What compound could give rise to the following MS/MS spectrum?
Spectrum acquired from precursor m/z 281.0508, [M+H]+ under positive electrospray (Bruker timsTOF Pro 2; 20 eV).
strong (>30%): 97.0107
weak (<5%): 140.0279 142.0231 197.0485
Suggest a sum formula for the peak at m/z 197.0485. C9H10ClN2O+. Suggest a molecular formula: C13H13ClN2OS. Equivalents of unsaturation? 8. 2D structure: O=C(CNCc1cccs1)Nc1cccc(Cl)c1.
